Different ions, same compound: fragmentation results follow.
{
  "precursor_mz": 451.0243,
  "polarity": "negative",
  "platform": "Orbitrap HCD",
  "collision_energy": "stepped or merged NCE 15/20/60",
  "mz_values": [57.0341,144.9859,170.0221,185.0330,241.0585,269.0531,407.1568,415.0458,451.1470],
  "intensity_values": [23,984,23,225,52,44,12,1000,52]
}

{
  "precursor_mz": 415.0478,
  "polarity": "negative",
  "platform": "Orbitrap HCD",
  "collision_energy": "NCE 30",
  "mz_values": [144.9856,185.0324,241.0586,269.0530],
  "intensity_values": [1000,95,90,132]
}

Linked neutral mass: 416.0549 from 451.0243 as [M+Cl]-, 416.0551 from 415.0478 as [M-H]-
formula: C18H13ClF4N2O3
fragments: from the [M-H]- precursor, 185.0324 C8H4F3N2-, 144.9856 C6H3ClFO-
smiles: FC(F)(F)c1cc(NC(=O)C(C)(O)COc2ccc(Cl)c(F)c2)ccc1C#N
name: S-23
